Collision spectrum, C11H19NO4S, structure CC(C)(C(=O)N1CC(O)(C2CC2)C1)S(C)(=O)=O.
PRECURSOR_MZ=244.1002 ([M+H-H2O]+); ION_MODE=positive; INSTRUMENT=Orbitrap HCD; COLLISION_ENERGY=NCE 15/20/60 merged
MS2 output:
Intense, above 30% of base peak: [59.049 [C3H7O+],165.115 [C10H15NO+],166.995,97.007]
Moderate, 5-30%: [185.006,244.102,96.080 [C6H10N+],164.107 [C10H14NO+],140.979,61.010 [C2H5S+],62.990 [CH3OS+],69.033 [C4H5O+],79.054 [C6H7+],41.038 [C3H5+],121.101,157.011,67.054 [C5H7+],167.038]
